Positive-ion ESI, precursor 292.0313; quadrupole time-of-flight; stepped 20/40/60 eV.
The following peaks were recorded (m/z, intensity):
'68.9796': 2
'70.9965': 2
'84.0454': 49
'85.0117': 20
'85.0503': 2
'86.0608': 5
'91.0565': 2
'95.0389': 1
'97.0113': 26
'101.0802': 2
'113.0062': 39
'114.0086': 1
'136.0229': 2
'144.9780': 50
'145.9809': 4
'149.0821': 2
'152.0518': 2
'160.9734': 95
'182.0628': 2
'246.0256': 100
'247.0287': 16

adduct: [M+H]+
neutral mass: 291.0235
formula: C10H13NO5S2
smiles: Cc1csc(S(=O)(=O)N2CCOC(C(=O)O)C2)c1
name: 4-[(4-methylthiophen-2-yl)sulfonyl]morpholine-2-carboxylic acid
